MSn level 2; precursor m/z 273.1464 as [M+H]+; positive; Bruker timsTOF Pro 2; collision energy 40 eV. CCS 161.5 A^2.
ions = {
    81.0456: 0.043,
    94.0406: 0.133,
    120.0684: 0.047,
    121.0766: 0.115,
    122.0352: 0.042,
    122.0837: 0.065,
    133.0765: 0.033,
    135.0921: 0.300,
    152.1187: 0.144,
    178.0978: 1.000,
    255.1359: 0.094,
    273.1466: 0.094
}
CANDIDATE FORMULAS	C13H16N6O (+2.1 ppm), C11H21N4O2P (-4.0 ppm), C18H18F2 (+5.4 ppm), C9H22ClFN4O2 (-8.8 ppm); 18 CHNOPSFCl formulas within 10 ppm
FORMULA	C13H16N6O
GROUPS	amide, imidazole
SMILES	Nc1nccnc1C(=O)NCC1CCn2ccnc2C1
NAME	3-amino-N-({5H,6H,7H,8H-imidazo[1,2-a]pyridin-7-yl}methyl)pyrazine-2-carboxamide
